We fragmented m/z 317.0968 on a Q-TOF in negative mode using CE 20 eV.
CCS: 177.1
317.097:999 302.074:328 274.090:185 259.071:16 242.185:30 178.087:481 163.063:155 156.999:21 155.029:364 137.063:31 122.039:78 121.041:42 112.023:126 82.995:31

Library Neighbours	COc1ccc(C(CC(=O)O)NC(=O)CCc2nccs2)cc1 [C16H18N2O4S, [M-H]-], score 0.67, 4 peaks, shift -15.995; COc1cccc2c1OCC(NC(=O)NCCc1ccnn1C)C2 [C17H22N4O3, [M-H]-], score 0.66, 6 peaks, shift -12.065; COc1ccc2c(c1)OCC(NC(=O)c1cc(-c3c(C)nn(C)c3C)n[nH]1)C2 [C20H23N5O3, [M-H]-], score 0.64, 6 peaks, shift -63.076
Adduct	[M-H]-
Formula	C16H18N2O3S
Fragments	302.074 C15H14N2O3S-; 178.087 C10H12NO2-; 155.029 C6H7N2OS-
Name	1-(8-methoxy-3,4-dihydro-2H-1-benzopyran-3-yl)-3-[(thiophen-2-yl)methyl]urea
Smiles	COc1cccc2c1OCC(NC(=O)NCc1cccs1)C2
